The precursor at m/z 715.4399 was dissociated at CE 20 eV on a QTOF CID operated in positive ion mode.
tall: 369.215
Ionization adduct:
[2M+Na]+
Assigned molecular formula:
C20H30N2O3
